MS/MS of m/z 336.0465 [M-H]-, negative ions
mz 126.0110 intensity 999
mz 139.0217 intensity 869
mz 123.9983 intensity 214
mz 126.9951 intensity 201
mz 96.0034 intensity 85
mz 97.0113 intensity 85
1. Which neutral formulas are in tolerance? C16H16ClNO3S (-0.5 ppm), C13H11N3O8 (-2.5 ppm), C9H16ClN7OS2 (-2.5 ppm); 46 CHNOPSFCl formulas within 5 ppm
2. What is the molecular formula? C16H16ClNO3S
3. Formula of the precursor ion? C16H15ClNO3S-
4. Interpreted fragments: 139.0217 C7H7OS-; 126.9951 C6H4ClO-; 97.0113 C5H5S-; 96.0034 C5H4S-
5. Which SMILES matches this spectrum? CC(=O)c1ccc(CCNC(=O)COc2ccc(Cl)cc2)s1
6. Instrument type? Orbitrap ID-X
7. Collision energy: 60% (normalized)
